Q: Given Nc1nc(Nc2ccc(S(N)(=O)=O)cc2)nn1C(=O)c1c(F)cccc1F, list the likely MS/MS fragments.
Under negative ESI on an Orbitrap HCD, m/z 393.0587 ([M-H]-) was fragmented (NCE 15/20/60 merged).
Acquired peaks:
1) 66.0097 [3.2%] C2N3-
2) 77.9654 [3.7%] NO2S-
3) 95.0302 [3.9%] C6H4F-
4) 117.0459 [7.0%]
5) 127.0302 [2.5%]
6) 131.0489 [2.4%]
7) 135.0365 [3.1%]
8) 151.0313 [13.5%]
9) 196.0185 [7.5%]
10) 203.0371 [3.3%]
11) 218.0480 [2.0%] C9H5FN5O-
12) 221.0134 [100.0%] C8H5N4O2S-
13) 241.0195 [3.2%]
14) 293.0711 [14.5%] C15H8FN5O-
15) 296.0580 [4.2%]
16) 373.0507 [100.0%] C15H10FN6O3S-
17) 393.0569 [17.5%] C15H11F2N6O3S-
